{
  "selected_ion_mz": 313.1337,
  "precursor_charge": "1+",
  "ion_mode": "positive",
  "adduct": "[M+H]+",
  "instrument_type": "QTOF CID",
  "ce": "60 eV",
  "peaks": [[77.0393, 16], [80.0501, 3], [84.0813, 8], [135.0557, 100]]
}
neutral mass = 312.1256
diagnostic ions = 84.0813 = tetrahydropyridinium (piperidine type)
formula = C13H20N4O3S
groups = amide, sulfonamide, piperidine, pyrazole
smiles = CNS(=O)(=O)C1CCCN(C(=O)c2n[nH]c3c2CCC3)C1
name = 1-{1H,4H,5H,6H-cyclopenta[c]pyrazole-3-carbonyl}-N-methylpiperidine-3-sulfonamide
